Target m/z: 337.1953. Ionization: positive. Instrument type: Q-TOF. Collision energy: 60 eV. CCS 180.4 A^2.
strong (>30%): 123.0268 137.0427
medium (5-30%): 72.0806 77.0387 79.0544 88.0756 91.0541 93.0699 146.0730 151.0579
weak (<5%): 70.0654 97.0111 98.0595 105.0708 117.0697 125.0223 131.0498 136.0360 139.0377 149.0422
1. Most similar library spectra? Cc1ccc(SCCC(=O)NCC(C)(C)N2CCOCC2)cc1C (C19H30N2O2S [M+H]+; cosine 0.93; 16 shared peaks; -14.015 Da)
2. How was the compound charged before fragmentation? [M+H]+
3. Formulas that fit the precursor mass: C15H26F6O (-2.3 ppm), C18H28N2O2S (+2.6 ppm), C14H28N2O7 (-4.8 ppm); 32 CHNOPSFCl formulas within 10 ppm
4. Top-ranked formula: C18H28N2O2S
5. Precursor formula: C18H29N2O2S+
6. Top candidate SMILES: Cc1ccc(SCCC(=O)NCC(C)(C)N2CCOCC2)cc1
